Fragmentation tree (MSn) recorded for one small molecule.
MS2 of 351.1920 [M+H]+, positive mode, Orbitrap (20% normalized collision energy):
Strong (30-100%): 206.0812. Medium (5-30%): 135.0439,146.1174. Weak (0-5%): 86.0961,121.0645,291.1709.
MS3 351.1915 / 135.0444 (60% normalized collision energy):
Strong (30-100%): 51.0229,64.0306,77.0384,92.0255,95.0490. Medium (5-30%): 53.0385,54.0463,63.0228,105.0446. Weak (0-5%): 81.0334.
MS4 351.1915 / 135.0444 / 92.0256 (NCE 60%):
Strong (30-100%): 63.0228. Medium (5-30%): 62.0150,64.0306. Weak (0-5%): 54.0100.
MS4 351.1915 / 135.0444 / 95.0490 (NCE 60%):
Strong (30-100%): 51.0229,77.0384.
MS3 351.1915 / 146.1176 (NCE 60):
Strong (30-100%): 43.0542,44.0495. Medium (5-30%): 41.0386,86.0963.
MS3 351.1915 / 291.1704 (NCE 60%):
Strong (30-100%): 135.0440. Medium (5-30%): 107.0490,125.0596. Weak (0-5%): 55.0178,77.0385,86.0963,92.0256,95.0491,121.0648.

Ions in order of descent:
C18H27N2O5+, minus C10H20N2O3 gives C8H7O2+, minus C2H3O gives C6H4O+
C18H27N2O5+, minus C10H20N2O3 gives C8H7O2+, minus C2O gives C6H7O+
C18H27N2O5+, minus C11H11NO3 gives C7H16NO2+
C18H27N2O5+, minus C2H4O2 gives C16H23N2O3+
- what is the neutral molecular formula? C18H26N2O5
- Compound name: methyl N-)(3-methoxyphenyl)carbonyl(-beta-alanylleucinate
- SMILES: COC(=O)C(CC(C)C)NC(=O)CCNC(=O)c1cccc(OC)c1
